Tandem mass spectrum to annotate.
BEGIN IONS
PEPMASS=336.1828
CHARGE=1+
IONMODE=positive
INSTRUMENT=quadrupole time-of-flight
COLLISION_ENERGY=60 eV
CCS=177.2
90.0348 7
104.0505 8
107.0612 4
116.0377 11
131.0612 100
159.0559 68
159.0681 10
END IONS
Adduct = [M+H]+
Formula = C19H21N5O
Smiles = Cn1cnc2cc(C(=O)N3CCCN(c4ccncc4)CC3)ccc21
Name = 1-methyl-5-[4-(pyridin-4-yl)-1,4-diazepane-1-carbonyl]-1H-1,3-benzodiazole
